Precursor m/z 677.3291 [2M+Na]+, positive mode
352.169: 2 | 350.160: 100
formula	C17H21N5O2
fragments	350.160 C17H21N5NaO2+
instrument	Bruker timsTOF Pro 2
collision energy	40 eV
ccs	277.1
